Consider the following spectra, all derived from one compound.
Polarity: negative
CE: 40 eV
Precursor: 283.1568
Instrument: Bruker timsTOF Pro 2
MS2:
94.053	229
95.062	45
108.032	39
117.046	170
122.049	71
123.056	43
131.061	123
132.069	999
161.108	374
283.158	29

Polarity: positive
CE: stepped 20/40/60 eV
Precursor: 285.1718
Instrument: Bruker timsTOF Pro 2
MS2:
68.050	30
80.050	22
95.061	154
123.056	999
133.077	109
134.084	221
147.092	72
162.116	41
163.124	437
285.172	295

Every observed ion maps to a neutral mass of 284.1641 from 283.1568 as [M-H]-, 284.1645 from 285.1718 as [M+H]+.
{"formula": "C16H20N4O", "fragments": "from the [M+H]+ precursor, 163.124 C10H15N2+, 134.084 C8H10N2+, 133.077 C8H9N2+, 123.056 C6H7N2O+, 95.061 C5H7N2+", "smiles": "CCc1nc(C(=O)N2CCN(CC)c3ccccc32)c[nH]1"}
